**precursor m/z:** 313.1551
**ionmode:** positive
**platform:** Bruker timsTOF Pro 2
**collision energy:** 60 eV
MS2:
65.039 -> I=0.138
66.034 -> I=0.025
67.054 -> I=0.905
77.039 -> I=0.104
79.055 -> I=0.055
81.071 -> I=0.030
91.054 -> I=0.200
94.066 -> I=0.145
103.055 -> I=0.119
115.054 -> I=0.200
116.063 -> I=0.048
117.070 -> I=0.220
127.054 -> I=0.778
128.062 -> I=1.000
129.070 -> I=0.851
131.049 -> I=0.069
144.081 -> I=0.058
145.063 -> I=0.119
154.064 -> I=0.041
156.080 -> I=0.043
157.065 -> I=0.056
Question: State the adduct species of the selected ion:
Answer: [M+H]+
Question: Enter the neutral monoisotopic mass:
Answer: 312.1474
Question: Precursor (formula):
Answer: C18H21N2O3+
Question: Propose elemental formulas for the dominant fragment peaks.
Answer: 129.070 C10H9+, 128.062 C10H8+, 67.054 C5H7+
Question: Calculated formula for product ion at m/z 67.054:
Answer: C5H7+
Question: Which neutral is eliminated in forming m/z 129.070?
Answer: C8H12N2O3
Question: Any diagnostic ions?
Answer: 91.054 = benzyl/tropylium; 77.039 = phenyl
Question: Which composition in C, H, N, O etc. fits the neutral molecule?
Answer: C18H20N2O3
Question: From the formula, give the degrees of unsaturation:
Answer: 10
Question: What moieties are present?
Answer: carboxylic acid, amide, nitrile, benzene ring, pyrrolidine
Question: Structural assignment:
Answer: N#CC1(C(=O)N2CC(C(=O)O)C(c3ccccc3)C2)CCCC1
Question: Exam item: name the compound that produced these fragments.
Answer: rac-(3R,4R)-1-(1-cyanocyclopentanecarbonyl)-4-phenylpyrrolidine-3-carboxylic acid
